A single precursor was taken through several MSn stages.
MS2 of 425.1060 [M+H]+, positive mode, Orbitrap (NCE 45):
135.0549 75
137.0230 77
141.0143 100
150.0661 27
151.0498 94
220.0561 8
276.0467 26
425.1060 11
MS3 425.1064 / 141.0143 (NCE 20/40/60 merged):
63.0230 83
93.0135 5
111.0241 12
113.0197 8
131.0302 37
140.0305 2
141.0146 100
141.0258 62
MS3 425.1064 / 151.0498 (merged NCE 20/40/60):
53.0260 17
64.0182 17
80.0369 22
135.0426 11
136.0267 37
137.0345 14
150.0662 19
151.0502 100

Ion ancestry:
C21H15F2N4O4+, minus C14H12N4O3 gives C7H3F2O+
Q: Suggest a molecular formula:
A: C21H14F2N4O4
Q: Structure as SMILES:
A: COc1ccc(-c2noc(-c3ccc(NC(=O)c4cc(F)cc(F)c4)cc3O)n2)cn1
